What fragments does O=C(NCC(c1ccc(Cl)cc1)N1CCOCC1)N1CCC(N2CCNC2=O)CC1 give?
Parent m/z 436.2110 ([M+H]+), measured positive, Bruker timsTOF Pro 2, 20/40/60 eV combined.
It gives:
peaks = [(436.2111, 0.67, "C21H31ClN5O3+"), (267.0899, 0.45, "C13H16ClN2O2+"), (196.1090, 0.88), (180.0219, 0.49, "C9H7ClNO+"), (170.1295, 1.00, "C8H16N3O+"), (162.0112, 0.39, "C9H5ClN+"), (125.0714, 0.40, "C6H9N2O+"), (88.0759, 0.43, "C4H10NO+")]
CCS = 201.2
